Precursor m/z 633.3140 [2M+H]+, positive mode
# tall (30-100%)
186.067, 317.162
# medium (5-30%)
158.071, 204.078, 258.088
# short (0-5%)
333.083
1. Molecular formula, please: C16H20N4O3
2. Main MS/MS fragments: 317.162 C16H21N4O3+; 186.067 C10H8N3O+; 158.071 C9H8N3+
3. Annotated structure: Cc1nc(-c2cccc(C(=O)OC(C)C(=O)NC(C)C)c2)n[nH]1
4. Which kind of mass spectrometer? Bruker timsTOF Pro 2
5. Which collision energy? 20/40/60 eV combined
6. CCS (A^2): 246.7
